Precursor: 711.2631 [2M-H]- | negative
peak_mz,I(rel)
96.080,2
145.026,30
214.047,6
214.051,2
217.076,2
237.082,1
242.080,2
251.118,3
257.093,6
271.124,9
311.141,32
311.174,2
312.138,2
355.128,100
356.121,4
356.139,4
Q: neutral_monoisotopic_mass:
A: 356.1348
Q: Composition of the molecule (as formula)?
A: C17H19F3N2O3
Q: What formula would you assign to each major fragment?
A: 355.128 C17H18F3N2O3-; 257.093 C14H13N2O3-
Q: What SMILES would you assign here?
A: O=C(O)C(C1CC1)N1CCN(C(=O)c2cccc(C(F)(F)F)c2)CC1
Q: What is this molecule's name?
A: 2-cyclopropyl-2-{4-[3-(trifluoromethyl)benzoyl]piperazin-1-yl}acetic acid
Q: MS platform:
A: Bruker timsTOF Pro 2
Q: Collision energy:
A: 60 eV
Q: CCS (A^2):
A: 260.1
